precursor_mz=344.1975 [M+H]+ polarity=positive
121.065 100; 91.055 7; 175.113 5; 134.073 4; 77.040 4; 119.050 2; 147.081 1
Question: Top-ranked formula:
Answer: C19H25N3O3
Question: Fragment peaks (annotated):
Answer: 175.113 C12H15O+, 134.073 C7H8N3+, 121.065 C8H9O+, 91.055 C7H7+, 77.040 C6H5+
Question: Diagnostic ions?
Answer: 77.040 = phenyl
Question: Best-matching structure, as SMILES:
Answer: COc1ccc(C2(c3nc(C(C)(C)NC(C)=O)no3)CCCC2)cc1
Question: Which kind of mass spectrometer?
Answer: Bruker timsTOF Pro 2
Question: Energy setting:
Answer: 60 eV
Question: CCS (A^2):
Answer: 181.8
